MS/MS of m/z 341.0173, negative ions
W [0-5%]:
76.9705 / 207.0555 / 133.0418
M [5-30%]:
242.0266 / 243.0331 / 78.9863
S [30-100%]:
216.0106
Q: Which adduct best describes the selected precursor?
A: [M-H]-
Q: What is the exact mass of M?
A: 342.0241
Q: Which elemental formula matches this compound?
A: C14H12ClFN2O3S
Q: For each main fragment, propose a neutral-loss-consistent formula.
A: 243.0331 C13H8ClN2O-, 78.9863 CH3O2S-, 76.9705 CHO2S-
Q: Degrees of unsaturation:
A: 9
Q: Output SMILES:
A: CS(=O)(=O)Nc1ccc(NC(=O)c2ccc(Cl)cc2F)cc1
Q: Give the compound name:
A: 4-chloro-2-fluoro-N-(4-methanesulfonamidophenyl)benzamide
Q: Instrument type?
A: Bruker timsTOF Pro 2
Q: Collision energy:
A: 40 eV
Q: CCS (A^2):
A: 182.8
